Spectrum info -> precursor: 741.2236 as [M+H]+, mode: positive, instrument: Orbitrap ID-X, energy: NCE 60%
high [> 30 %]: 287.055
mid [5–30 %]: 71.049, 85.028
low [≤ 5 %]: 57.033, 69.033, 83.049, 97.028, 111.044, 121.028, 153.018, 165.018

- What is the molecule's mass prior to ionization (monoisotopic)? 740.2164
- What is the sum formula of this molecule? C33H40O19
- Diagnostic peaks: 153.018 = flavonoid A-ring RDA ion (1,3A+)
- Classification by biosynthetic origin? Shikimates and Phenylpropanoids; Flavonoids; Flavonols
- Can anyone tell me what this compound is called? Clitorin
- Resolved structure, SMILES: CC1OC(OCC2OC(Oc3c(-c4ccc(O)cc4)oc4cc(O)cc(O)c4c3=O)C(OC3OC(C)C(O)C(O)C3O)C(O)C2O)C(O)C(O)C1O
- What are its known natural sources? Lysimachia nummularia, Lysimachia fortunei and 12 more
